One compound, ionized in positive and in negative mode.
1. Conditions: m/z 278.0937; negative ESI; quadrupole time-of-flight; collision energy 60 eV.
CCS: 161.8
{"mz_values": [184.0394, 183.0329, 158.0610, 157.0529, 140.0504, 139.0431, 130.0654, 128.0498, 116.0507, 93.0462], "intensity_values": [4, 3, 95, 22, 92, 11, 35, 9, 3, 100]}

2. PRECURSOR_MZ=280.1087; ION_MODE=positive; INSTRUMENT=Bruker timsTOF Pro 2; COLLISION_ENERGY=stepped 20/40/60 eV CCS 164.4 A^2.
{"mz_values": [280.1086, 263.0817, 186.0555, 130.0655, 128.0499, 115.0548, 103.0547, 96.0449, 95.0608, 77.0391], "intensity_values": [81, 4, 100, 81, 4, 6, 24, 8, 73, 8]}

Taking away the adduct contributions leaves 279.1010 from 278.0937 as [M-H]-; 279.1014 from 280.1087 as [M+H]+.
1. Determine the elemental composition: C16H13N3O2
2. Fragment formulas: from the [M-H]- precursor, 158.0610 C10H8NO-; 157.0529 C10H7NO-; 140.0504 C10H6N-; 130.0654 C9H8N-; 93.0462 C5H5N2-
3. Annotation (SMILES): Cc1c(C(=O)Nc2ccncc2)c(O)nc2ccccc12
